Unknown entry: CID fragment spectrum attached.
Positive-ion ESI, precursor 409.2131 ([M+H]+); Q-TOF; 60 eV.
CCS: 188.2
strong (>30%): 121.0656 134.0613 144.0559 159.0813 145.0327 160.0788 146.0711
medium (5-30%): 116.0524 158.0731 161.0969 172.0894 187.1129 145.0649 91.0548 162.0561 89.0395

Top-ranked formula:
C24H28N2O4
Identify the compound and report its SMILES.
COc1ccc(C2(CNC(=O)C3CN(C)C(=O)c4ccccc43)CCOCC2)cc1
So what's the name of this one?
N-{[4-(4-methoxyphenyl)oxan-4-yl]methyl}-2-methyl-1-oxo-1,2,3,4-tetrahydroisoquinoline-4-carboxamide
